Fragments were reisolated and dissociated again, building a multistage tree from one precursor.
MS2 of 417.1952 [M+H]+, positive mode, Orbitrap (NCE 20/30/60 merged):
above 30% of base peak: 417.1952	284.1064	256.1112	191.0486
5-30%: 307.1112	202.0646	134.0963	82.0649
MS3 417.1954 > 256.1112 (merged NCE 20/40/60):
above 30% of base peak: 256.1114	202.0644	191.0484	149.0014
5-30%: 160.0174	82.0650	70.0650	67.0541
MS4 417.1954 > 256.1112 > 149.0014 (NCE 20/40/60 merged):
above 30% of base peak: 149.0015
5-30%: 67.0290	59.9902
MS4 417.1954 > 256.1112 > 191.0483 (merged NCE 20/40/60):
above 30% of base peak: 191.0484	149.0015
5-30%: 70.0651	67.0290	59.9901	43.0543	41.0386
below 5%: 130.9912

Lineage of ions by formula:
C21H29N4O3S+ -(C10H11NO)-> C11H18N3O2S+
- Suggest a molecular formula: C21H28N4O3S
- What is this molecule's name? 2-(1-{[1-(PROPAN-2-YL)-1H-IMIDAZOL-4-YL]SULFONYL}PIPERIDINE-4-CARBONYL)-1,2,3,4-TETRAHYDROISOQUINOLINE
- Annotated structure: CC(C)n1cnc(S(=O)(=O)N2CCC(C(=O)N3CCc4ccccc4C3)CC2)c1
